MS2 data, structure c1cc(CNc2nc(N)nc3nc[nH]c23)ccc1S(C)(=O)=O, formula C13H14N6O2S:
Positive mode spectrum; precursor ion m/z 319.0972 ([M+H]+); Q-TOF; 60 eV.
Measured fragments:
77.039 (33), 79.055 (6), 89.039 (2), 90.047 (2), 107.050 (100), 108.047 (16), 133.039 (2), 150.066 (5)
